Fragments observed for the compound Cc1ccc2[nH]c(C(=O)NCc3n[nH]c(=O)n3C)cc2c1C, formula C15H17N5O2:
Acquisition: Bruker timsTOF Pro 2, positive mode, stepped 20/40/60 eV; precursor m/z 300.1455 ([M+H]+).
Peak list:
172.076:100 <C11H10NO+>;117.071:47;144.081:21 <C10H10N+>;112.051:5 <C4H6N3O+>;115.055:4 <C9H7+>;300.146:4 <C15H18N5O2+>;91.055:3;129.078:3 <C4H9N4O+>
Collision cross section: 180.3
